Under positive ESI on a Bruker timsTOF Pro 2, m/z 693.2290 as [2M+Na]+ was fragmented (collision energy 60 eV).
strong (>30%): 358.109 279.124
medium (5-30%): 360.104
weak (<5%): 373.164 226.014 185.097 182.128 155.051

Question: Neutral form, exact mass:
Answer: 335.1191
Question: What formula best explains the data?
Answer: C17H21NO4S
Question: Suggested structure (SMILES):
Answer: CCc1ccc(C(C)NC(=O)c2ccc(CS(C)(=O)=O)o2)cc1
